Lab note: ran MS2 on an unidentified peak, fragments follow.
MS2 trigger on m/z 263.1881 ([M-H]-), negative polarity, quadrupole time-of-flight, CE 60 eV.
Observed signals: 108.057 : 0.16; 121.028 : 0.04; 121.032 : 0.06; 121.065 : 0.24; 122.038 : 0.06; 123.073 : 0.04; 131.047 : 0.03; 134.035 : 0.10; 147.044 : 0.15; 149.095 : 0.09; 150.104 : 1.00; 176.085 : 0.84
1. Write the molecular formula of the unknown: C14H24N4O
2. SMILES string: CCN(CC)CC(=O)Nc1cc(C2CCCC2)[nH]n1
